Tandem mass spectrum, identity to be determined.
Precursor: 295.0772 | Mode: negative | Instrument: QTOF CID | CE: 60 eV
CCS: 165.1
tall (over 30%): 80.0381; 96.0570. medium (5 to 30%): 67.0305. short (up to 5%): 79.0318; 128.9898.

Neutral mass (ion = [M-H]-): 295.0772 + 1.0073 = 296.0845 Da.
Accurate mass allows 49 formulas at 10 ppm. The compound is C13H14ClFN4O (+1.6 ppm, 8 rings plus double bonds).
Here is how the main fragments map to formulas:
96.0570 C4H6N3-, loss of C9H7ClFNO
80.0381 C4H4N2-, loss of C9H9ClFN2O
67.0305 C3H3N2-, loss of C10H10ClFN2O
Everything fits C(=O)(NCc1cc[nH]n1)NC(C)c1ccc(Cl)c(F)c1, a C13H14ClFN4O molecule.
